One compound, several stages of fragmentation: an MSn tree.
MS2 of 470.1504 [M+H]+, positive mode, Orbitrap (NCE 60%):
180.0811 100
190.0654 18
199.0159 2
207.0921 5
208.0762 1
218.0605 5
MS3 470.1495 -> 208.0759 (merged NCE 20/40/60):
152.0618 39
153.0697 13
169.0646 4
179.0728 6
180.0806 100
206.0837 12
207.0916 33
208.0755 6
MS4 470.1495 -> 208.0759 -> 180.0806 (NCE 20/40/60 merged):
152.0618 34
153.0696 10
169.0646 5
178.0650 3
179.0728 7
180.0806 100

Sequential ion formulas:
C22H21F5N3O3+ -(C8H11F5N2O2)-> C14H10NO+ -(CO)-> C13H10N+
Give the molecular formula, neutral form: C22H20F5N3O3
Structure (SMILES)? c12ccccc1NC(=O)C(NC(=O)C(C)(C)C(=O)NCC(F)(F)C(F)(F)F)c1ccccc1-2
